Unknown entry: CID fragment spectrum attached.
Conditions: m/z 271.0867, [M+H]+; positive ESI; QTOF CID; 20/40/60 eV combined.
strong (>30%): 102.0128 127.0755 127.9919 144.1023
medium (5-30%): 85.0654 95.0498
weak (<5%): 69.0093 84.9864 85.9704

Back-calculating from [M+H]+, 271.0867 - 1.0073 yields a neutral mass of 270.0794 Da.
For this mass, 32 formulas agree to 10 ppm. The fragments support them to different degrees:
C10H14N4O3S +2.8 ppm, 100%
C8H19N2O4PS -3.3 ppm, 100%
C6H13F2N6O2P -4.2 ppm, 100%
C8H16FN2O5P +5.0 ppm, 100%
Tie-break: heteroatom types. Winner C10H14N4O3S (+2.8 ppm, RDBE 6); runner-up C8H19N2O4PS needs more element kinds.
Fragment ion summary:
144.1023 C7H14NO2+, loss of C3HN3OS
127.9919 C3H2N3OS+, loss of C7H13NO2
127.0755 C7H11O2+, loss of C3H4N4OS
102.0128 C2H4N3S+, loss of C8H11NO3
95.0498 C6H7O+, loss of C4H8N4O2S
85.0654 C5H9O+, loss of C5H6N4O2S
84.9864 C2HN2S+, loss of C8H14N2O3
Structural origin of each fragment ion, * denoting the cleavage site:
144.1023 *NC1(CC(=O)OC)CCC1
127.9919 *C(=O)Nc1nncs1
127.0755 *C1(CC(=O)OC)CCC1
102.0128 *Nc1nncs1
In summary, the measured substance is C1CCC1(CC(=O)OC)NC(=O)Nc1nncs1, of composition C10H14N4O3S.
